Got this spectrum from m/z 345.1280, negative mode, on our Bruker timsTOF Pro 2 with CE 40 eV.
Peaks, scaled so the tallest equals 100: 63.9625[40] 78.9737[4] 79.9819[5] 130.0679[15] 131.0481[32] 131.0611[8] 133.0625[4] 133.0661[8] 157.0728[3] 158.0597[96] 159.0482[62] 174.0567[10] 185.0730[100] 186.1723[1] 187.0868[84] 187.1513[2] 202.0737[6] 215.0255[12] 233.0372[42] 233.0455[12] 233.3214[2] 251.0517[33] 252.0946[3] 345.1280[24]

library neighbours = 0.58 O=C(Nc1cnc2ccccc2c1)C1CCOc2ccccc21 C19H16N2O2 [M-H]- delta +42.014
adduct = [M-H]-
formula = C18H22N2O3S
name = N-{[2-(4-methylphenyl)-1,3-oxazol-4-yl]methyl}bicyclo[3.2.0]heptane-6-sulfonamide
smiles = Cc1ccc(-c2nc(CNS(=O)(=O)C3CC4CCCC43)co2)cc1
